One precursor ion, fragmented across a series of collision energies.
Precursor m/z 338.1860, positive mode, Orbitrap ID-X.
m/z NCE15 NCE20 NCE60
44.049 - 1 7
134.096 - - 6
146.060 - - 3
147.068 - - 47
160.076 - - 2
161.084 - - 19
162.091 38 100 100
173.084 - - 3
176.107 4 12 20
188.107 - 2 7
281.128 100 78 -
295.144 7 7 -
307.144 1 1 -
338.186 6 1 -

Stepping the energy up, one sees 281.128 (C17H17N2O2+) lose its lead to 162.091 (C10H12NO+).
{"adduct": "[M+H]+", "fragments": "281.128 C17H17N2O2+; 176.107 C11H14NO+; 162.091 C10H12NO+; 161.084 C10H11NO+", "formula": "C20H23N3O2", "class": "Pyrroloindoles", "smiles": "CN1CCC2(C)c3cc(OC(=O)Nc4ccccc4)ccc3N(C)C12", "name": "Phenserine"}
